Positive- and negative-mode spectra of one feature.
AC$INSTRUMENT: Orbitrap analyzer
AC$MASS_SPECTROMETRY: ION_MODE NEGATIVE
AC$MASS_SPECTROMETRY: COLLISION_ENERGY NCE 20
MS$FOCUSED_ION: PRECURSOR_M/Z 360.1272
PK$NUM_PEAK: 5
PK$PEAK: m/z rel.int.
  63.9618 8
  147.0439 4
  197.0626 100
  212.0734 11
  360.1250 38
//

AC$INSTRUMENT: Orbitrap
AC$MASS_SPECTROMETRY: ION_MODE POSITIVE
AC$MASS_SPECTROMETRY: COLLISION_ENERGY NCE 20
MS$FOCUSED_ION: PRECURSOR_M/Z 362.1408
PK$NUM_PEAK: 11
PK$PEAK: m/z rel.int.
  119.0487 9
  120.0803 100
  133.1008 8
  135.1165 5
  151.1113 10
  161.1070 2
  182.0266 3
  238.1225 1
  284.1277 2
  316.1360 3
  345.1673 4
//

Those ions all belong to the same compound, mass 361.1345 from 360.1272 as [M-H]-; 361.1335 from 362.1408 as [M+H]+.
{"formula": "C19H23NO4S", "fragments": "from the [M-H]- precursor, 63.9618 O2S-", "smiles": "Cc1cc(C)c(C)c(S(=O)(=O)NC(Cc2ccccc2)C(=O)O)c1C"}
